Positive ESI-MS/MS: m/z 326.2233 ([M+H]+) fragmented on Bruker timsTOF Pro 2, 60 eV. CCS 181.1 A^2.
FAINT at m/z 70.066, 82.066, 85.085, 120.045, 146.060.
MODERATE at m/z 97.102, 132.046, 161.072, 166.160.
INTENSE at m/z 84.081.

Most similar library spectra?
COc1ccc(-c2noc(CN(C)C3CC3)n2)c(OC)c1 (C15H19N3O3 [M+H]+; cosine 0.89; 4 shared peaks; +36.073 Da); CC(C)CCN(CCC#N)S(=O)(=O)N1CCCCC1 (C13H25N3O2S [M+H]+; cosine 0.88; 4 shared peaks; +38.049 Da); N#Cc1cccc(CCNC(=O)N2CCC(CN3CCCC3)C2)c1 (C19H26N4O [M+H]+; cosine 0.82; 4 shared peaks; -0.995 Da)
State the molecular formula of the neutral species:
C20H27N3O
MS2 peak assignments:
166.160 C11H20N+, 161.072 C9H9N2O+, 97.102 C7H13+, 84.081 C5H10N+, 82.066 C5H8N+, 70.066 C4H8N+
Compute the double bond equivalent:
9
Identity:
2-{[(cyclohexylmethyl)(cyclopropyl)amino]methyl}-3-methyl-3,4-dihydroquinazolin-4-one
Structure, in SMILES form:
Cn1c(CN(CC2CCCCC2)C2CC2)nc2ccccc2c1=O
